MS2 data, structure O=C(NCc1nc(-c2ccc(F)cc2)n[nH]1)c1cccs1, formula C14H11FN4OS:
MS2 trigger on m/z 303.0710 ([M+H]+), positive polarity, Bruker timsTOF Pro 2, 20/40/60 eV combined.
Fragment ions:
Abundant [above 30% of base peak]: [110.9902 [C5H3OS+]]
Less abundant [5-30%]: [303.0715 [C14H12FN4OS+], 176.0625 [C9H7FN3+], 122.0403, 82.9949 [C4H3S+], 112.9870]
Low abundance [below 5%]: [285.0609 [C14H10FN4S+]]
CCS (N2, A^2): 168.8
